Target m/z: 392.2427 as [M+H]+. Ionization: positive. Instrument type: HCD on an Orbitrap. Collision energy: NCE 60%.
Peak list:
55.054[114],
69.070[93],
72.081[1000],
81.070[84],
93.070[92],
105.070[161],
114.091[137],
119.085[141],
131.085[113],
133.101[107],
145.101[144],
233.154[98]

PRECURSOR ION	C22H34NO5+
FORMULA	C22H33NO5
NP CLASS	Terpenoids > Sesquiterpenoids > Drimane sesquiterpenoids
SMILES	CC(=O)NC(C(=O)OC1CCC(C)(C)C2CCC3=C(COC3=O)C12C)C(C)C
NAME	Purpuride
